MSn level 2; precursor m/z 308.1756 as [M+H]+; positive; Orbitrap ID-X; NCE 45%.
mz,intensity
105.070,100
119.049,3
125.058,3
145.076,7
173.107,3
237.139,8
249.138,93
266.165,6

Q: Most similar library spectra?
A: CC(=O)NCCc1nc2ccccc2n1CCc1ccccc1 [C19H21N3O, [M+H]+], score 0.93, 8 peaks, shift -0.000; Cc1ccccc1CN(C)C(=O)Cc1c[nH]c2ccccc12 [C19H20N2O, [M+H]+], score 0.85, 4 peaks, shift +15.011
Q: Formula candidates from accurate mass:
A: C19H21N3O (-0.5 ppm), C11H23ClFN7 (-1.4 ppm), C11H25N5O3S (+1.7 ppm), C12H18FN9 (+4.6 ppm); 8 CHNOPSFCl formulas within 5 ppm
Q: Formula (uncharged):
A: C19H21N3O
Q: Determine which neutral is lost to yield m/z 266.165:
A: C2H2O
Q: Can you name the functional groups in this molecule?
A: alcohol; benzene ring; pyrimidine
Q: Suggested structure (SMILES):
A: Cc1ccc2nc(NC(C)(C)CO)nc(-c3ccccc3)c2c1
